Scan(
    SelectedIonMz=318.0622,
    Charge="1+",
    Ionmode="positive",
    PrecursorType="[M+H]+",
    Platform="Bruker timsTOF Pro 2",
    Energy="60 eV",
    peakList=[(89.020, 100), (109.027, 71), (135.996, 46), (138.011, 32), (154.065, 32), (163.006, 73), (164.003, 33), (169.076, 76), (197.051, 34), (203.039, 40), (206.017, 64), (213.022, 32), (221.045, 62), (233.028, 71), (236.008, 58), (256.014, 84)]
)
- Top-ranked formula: C13H11ClF3N3O
- Which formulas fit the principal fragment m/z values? 256.014 C12H6ClF3N+; 221.045 C12H6F3N+; 169.076 C11H9N2+; 109.027 C4H4F3+; 89.020 C4H3F2+
- Suggested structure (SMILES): N#Cc1ccc(Cl)cc1N1CC(C(N)=O)C(C(F)(F)F)C1
